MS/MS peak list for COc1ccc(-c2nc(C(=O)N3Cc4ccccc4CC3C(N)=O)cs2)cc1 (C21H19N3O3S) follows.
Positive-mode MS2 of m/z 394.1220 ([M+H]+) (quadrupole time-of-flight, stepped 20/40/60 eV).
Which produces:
130.065   2% C9H8N+, 133.053   14% C8H7NO+, 139.022   5%, 146.061   45% C9H8NO+, 175.009   3% C9H5NOS+, 190.033   24% C10H8NOS+, 218.027   100% C11H8NO2S+, 220.025   6%, 349.101   65% C20H17N2O2S+, 351.101   5%, 377.097   20% C21H17N2O3S+, 379.098   2% C20H17N3O3S+
